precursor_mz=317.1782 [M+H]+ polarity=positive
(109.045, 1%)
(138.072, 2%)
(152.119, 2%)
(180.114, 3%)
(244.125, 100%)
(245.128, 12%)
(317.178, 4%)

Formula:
C17H21FN4O
Assigned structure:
CN(C)C(=O)C1c2cnn(C)c2CCN1Cc1cccc(F)c1
Q: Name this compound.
5-[(3-fluorophenyl)methyl]-N,N,1-trimethyl-1H,4H,5H,6H,7H-pyrazolo[4,3-c]pyridine-4-carboxamide
MS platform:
Bruker timsTOF Pro 2
CE:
20 eV
CCS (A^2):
173.3
